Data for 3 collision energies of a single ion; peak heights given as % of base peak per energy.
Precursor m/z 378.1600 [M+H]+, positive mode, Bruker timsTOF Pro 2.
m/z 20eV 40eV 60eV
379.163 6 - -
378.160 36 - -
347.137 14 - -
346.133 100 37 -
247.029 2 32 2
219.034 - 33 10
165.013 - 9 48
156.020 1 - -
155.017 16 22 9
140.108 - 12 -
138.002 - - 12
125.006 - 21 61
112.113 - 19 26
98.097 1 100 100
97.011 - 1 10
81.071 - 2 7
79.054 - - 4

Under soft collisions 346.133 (C16H20N5O2S+) leads; under hard collisions 98.097 (C6H12N+) leads.
Exercise: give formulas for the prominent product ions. 346.133 C16H20N5O2S+; 247.029 C10H7N4O2S+; 219.034 C9H7N4OS+; 155.017 C7H7O2S+; 140.108 C8H14NO+; 138.002 C6H4NOS+; 125.006 C6H5OS+; 112.113 C7H14N+
Candidate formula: C17H23N5O3S
Can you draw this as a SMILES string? COCc1ccsc1C(=O)Nc1ncn(CC(=O)N2CCCCCC2)n1
